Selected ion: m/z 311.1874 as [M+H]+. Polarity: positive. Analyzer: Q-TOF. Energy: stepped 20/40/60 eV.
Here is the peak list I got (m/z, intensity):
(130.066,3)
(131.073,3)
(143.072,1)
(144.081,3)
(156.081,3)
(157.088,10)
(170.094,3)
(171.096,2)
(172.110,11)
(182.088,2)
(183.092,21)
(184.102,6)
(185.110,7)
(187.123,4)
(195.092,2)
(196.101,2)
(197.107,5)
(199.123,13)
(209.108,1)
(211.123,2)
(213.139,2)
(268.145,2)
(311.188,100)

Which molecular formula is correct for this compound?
C18H22N4O
Structure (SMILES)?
CCc1c(C)nc2ccccc2c1N1CCN2C(=O)NCC2C1
